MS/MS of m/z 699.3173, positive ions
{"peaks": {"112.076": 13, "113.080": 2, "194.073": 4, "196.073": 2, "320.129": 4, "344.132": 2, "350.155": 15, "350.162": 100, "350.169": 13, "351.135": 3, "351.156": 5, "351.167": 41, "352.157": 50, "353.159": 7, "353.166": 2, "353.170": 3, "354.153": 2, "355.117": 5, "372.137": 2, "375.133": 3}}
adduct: [2M+H]+
formula: C18H24ClN3O2
fragments: 350.162 C18H25ClN3O2+, 194.073 C11H13ClN+, 112.076 C6H10NO+
smiles: CN1CCC(NC(=O)C2CCCC(=O)N2C)C1c1ccc(Cl)cc1
instrument: Bruker timsTOF Pro 2
collision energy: stepped 20/40/60 eV
ccs: 249.6
